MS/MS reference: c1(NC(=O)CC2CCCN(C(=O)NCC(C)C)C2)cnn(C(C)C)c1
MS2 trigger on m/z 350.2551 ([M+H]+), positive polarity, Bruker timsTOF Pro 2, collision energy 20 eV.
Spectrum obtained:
- +++, over 30%: 251.1875, 277.1666, 350.2558
- ++, 5 to 30%: 126.0920, 126.1034, 233.1766
Collision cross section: 197.4
